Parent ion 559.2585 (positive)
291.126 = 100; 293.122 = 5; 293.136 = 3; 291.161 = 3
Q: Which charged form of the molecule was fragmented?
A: [2M+Na]+
Q: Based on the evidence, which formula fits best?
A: C12H20N4OS
Q: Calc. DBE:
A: 5
Q: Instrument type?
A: Bruker timsTOF Pro 2
Q: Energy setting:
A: stepped 20/40/60 eV
Q: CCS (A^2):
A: 224.0
